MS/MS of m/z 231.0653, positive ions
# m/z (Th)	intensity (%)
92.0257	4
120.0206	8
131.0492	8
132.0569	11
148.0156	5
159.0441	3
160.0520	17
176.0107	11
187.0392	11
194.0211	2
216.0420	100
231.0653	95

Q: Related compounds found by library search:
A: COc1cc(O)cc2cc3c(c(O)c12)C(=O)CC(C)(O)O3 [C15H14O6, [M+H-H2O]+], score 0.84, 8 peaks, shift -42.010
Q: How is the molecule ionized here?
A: [M+H]+
Q: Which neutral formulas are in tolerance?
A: C13H10O4 (+0.5 ppm), C11H12F2OS (+1.4 ppm), C6H10N6O2S (-2.5 ppm), C6H16ClN2O3P (-3.0 ppm); 10 CHNOPSFCl formulas within 5 ppm
Q: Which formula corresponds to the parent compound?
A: C13H10O4
Q: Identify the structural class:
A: Organoheterocyclic compounds > Benzopyrans > 1-benzopyrans
Q: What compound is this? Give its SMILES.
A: COc1c2ccoc2cc2oc(C)cc(=O)c12
Q: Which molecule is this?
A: Visnagin
Q: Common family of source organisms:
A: Apiaceae
Q: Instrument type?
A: Orbitrap ID-X
Q: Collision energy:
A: merged NCE 20/45/60
